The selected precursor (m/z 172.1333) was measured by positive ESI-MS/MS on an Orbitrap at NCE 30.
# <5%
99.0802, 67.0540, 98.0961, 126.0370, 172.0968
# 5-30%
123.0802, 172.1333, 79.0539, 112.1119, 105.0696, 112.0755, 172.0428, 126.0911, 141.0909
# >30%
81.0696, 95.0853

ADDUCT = [M+H]+
FORMULA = C9H17NO2
SMILES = CNC1(CC(=O)O)CCCCC1
